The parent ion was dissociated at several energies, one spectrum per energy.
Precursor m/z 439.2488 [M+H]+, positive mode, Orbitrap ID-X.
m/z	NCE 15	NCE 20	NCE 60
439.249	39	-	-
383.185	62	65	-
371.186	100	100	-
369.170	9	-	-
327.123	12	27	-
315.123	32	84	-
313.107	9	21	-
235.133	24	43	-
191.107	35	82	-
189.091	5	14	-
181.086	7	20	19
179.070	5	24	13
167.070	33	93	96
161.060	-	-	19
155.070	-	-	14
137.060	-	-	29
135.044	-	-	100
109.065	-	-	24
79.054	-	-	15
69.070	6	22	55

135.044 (C8H7O2+) becomes the base peak at high energy, while 371.186 (C22H27O5+) holds that role at low energy.
1. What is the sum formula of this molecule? C27H34O5
2. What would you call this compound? Licorisoflavan A
3. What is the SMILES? COc1cc2c(c(OC)c1CC=C(C)C)CC(c1ccc(O)c(CC=C(C)C)c1O)CO2
